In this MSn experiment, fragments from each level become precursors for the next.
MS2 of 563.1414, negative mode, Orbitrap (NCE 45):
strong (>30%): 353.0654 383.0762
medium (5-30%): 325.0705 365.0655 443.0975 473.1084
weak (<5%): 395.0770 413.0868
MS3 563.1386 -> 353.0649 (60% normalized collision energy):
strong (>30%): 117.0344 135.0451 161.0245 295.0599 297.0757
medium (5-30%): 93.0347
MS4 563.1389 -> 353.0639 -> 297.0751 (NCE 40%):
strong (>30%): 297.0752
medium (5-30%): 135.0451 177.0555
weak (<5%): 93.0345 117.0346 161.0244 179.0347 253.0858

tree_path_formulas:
C26H27O14- -(C7H14O7)-> C19H13O7- -(C2O2)-> C17H13O5-
1. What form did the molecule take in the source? [M-H]-
2. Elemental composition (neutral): C26H28O14
3. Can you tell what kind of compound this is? Flavonoid glycosides
4. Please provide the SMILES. O=c1cc(-c2ccc(O)cc2)oc2c(C3OCC(O)C(O)C3O)c(O)c(C3OC(CO)C(O)C(O)C3O)c(O)c12
5. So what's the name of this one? Vicenin 3
6. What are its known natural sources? Passiflora incarnata, Vitex polygama, Vitex lucens, Viola philippica and 39 more
